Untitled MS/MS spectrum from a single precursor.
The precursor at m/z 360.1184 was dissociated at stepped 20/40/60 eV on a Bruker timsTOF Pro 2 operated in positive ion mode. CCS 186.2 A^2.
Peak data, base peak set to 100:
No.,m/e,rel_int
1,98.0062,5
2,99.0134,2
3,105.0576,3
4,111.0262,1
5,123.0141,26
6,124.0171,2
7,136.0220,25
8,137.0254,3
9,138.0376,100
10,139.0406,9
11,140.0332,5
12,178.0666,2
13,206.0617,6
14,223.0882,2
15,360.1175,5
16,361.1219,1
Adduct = [M+H]+
Neutral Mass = 359.1104
Precursor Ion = C18H19FN3O2S+
Fragments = 138.0376 C7H8NS+; 136.0220 C7H6NS+; 123.0141 C6H5NS+
Formula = C18H18FN3O2S
Rdbe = 11
Groups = amide, lactam, benzene ring, thiazole, aryl fluoride
Name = N-[cyclopropyl(1,3-thiazol-2-yl)methyl]-2-fluoro-5-(2-oxopyrrolidin-1-yl)benzamide
Smiles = O=C(NC(c1nccs1)C1CC1)c1cc(N2CCCC2=O)ccc1F
